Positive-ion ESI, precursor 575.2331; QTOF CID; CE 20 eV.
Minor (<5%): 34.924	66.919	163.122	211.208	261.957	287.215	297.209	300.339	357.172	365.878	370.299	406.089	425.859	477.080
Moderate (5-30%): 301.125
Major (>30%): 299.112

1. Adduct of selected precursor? [2M+Na]+
2. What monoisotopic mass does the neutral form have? 276.1222
3. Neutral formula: C13H16N4O3
4. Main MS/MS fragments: 299.112 C13H16N4NaO3+
5. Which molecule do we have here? 4-(4-methylfuran-3-carbonyl)-2-[(1H-1,2,3-triazol-1-yl)methyl]morpholine
6. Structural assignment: O=C(c1cocc1C)N1CCOC(Cn2ccnn2)C1
